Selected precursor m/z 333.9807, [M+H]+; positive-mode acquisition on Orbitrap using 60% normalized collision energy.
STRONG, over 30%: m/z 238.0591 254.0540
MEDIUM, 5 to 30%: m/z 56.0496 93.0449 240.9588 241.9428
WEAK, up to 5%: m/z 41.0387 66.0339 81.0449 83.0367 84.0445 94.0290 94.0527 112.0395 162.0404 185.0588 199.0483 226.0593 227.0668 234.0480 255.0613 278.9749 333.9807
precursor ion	C11H8BrF3N3O+
fragments	254.0540 C11H7F3N3O+, 240.9588 C6H5BrF3N2+, 238.0591 C11H7F3N3+, 93.0449 C5H5N2+, 66.0339 C4H4N+
neutral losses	BrH (hydrogen bromide) to 254.0540
formula	C11H7BrF3N3O
groups	pyridine; trifluoromethyl; aryl bromide
smiles	Oc1cccnc1Nc1ncc(C(F)(F)F)cc1Br
